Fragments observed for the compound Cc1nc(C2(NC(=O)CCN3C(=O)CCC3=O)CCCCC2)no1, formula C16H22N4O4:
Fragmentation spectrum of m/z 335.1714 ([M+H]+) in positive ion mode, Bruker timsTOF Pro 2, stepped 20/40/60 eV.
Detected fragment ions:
79.055/0.09 = C6H7+; 81.070/0.20 = C6H9+; 98.097/0.19 = C6H12N+; 112.040/0.05 = C5H6NO2+; 123.093/0.52 = C7H11N2+; 126.056/0.10 = C6H8NO2+; 154.051/1.00 = C7H8NO3+; 165.103/0.35 = C9H13N2O+; 171.077/0.15 = C7H11N2O3+; 182.130/0.11 = C9H16N3O+; 251.139/0.10 = C13H19N2O3+; 335.172/0.21 = C16H23N4O4+
